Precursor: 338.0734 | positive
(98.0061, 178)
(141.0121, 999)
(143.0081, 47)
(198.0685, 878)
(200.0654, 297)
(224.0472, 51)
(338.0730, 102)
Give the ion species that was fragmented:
[M+H]+
Monoisotopic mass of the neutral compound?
337.0652
Formula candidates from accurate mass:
C15H16ClN3O2S (+2.8 ppm), C17H17Cl2NO2 (+7.4 ppm), C12H16FNO7S (+8.8 ppm); 96 CHNOPSFCl formulas within 10 ppm
Give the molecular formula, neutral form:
C15H16ClN3O2S
Equivalents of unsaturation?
9
SMILES:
N(Cc1nccs1)C(=O)N1CCOC(c2ccccc2Cl)C1
Instrument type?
Bruker timsTOF Pro 2
Energy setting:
20 eV
Collision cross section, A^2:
177.1
